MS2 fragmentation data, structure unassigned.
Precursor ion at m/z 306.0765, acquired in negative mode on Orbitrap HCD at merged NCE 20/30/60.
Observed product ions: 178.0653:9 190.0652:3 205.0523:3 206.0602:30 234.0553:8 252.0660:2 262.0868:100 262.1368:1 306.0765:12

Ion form [M-H]-; neutral M computed as 306.0765 + 1.0073 = 307.0838.
My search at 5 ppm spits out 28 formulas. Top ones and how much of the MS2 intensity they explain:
C10H17N3O6S -0.1 ppm, 99%
C8H11F2N7O4 -0.9 ppm, 99%
C10H14F5NO4 -1.7 ppm, 99%
C18H13NO4 -2.2 ppm, 99%
Rather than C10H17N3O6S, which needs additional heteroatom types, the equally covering C18H13NO4 is selected (-2.2 ppm, RDBE 13).
The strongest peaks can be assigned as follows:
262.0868 C17H12NO2-, loss of carbon dioxide (CO2)
234.0553 C15H8NO2-, loss of C3H4O2
206.0602 C14H8NO-, loss of C4H4O3
190.0652 C14H8N-, loss of C4H4O4
Substructure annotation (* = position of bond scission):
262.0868 *c1cc(-c2ccc3c(c2)OCCO3)nc2ccccc12
Everything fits O=C(O)c1cc(-c2ccc3c(c2)OCCO3)nc2ccccc12, a C18H13NO4 molecule.
Some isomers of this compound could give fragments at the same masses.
